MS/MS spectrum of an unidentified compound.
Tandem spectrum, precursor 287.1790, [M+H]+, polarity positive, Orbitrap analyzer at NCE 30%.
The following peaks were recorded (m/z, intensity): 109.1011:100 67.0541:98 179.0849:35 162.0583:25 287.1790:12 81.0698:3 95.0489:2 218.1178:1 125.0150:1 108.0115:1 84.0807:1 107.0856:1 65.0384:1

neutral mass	286.1715
precursor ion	C14H27N2O2S+
fragments	179.0849 C6H15N2O2S+; 162.0583 C6H12NO2S+; 109.1011 C8H13+; 81.0698 C6H9+; 67.0541 C5H7+
formula	C14H26N2O2S
rdbe	3
groups	secondary amine; sulfonamide; piperidine
smiles	CS(=O)(=O)N1CCCC(NC2CCC23CCCC3)C1
